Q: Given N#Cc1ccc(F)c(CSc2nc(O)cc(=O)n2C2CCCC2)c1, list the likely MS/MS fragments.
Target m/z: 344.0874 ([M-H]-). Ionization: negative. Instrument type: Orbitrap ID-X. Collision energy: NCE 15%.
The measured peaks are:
- 111.0198|6 C4H3N2O2-
- 166.0131|12 C8H5FNS-
- 179.0824|100 C9H11N2O2-
- 255.0119|2 C12H5N3O2S-
- 256.0914|7 C14H14N3S-
- 324.0817|17 C17H14N3O2S-
- 344.0880|16 C17H15FN3O2S-
